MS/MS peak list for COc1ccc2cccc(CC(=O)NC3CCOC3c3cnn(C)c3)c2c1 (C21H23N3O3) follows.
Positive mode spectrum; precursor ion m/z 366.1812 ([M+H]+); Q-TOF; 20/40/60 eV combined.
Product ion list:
366.182 = 21 <C21H24N3O3+>; 284.129 = 17 <C17H18NO3+>; 171.081 = 98 <C12H11O+>; 168.114 = 100 <C8H14N3O+>; 150.103 = 33 <C8H12N3+>; 138.103 = 13 <C7H12N3+>; 128.063 = 18 <C10H8+>
Collision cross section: 179.7
